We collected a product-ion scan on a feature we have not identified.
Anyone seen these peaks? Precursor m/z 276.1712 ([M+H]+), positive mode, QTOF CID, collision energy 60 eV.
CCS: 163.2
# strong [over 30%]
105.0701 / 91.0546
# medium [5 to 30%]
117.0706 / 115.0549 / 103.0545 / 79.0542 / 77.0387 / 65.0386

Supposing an [M+H]+ ion, M works out to 276.1712 - 1.0073 = 275.1639 Da.
Got 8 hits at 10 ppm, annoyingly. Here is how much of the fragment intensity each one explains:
C8H21N9S -0.5 ppm, 86%
C15H21N3O2 +2.0 ppm, 100%
C8H18FN9O +7.6 ppm, 93%
The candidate C15H21N3O2 wins on explained fragment intensity; error +2.0 ppm, RDBE 7.
Fragment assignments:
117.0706 C9H9+, loss of C6H13N3O2
115.0549 C9H7+, loss of C6H15N3O2
105.0701 C8H9+, loss of C7H13N3O2
103.0545 C8H7+, loss of C7H15N3O2
91.0546 C7H7+, loss of C8H15N3O2; benzyl/tropylium
79.0542 C6H7+, loss of C9H15N3O2
77.0387 C6H5+, loss of C9H17N3O2; phenyl
Annotated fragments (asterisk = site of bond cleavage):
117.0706 *CCC(*)c1ccccc1
115.0549 *CCC(*)c1ccccc1
105.0701 *CC(*)c1ccccc1
103.0545 *CC(*)c1ccccc1
We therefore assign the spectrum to c1cccc(C(CCO)N(C)Cc2noc(CC)n2)c1, a compound of formula C15H21N3O2.
